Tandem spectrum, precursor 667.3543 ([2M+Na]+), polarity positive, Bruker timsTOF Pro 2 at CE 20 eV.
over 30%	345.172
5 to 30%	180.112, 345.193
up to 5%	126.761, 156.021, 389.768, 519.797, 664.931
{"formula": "C16H26N4OS", "fragments": "345.172 C16H26N4NaOS+", "smiles": "CCC(CSC)NC(=O)Nc1ccc(N2CCCC2)nc1C", "name": "1-[2-methyl-6-(pyrrolidin-1-yl)pyridin-3-yl]-3-[1-(methylsulfanyl)butan-2-yl]urea"}
